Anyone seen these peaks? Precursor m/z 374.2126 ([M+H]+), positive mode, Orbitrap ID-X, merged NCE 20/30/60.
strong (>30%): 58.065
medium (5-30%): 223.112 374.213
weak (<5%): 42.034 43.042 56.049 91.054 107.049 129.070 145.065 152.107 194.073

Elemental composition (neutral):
C25H27NO2
Give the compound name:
Endoxifen
Canonical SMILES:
CCC(=C(c1ccc(O)cc1)c1ccc(OCCNC)cc1)c1ccccc1
Isolated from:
Homo sapiens
